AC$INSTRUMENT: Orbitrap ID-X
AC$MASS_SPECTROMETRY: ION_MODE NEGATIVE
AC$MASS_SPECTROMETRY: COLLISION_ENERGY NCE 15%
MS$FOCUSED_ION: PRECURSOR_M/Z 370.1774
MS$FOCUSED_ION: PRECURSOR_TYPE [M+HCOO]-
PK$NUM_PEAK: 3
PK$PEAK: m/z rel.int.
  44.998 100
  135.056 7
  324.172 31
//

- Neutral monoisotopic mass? 325.1790
- Formulas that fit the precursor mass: C11H25ClFN7O (-0.4 ppm), C19H23N3O2 (+0.5 ppm), C11H27N5O4S (+2.5 ppm), C16H24FN3O3 (-3.0 ppm), C17H28NO3P (-4.6 ppm); 13 CHNOPSFCl formulas within 5 ppm
- Molecular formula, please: C19H23N3O2
- Interpreted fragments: 324.172 C19H22N3O2-, 135.056 C7H7N2O-
- Functional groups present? amide; benzene ring; pyrimidine
- Structure, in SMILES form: CCC(C(=O)NCCn1cnc(C2CC2)cc1=O)c1ccccc1
- What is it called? N-[2-(4-cyclopropyl-6-oxo-1,6-dihydropyrimidin-1-yl)ethyl]-2-phenylbutanamide
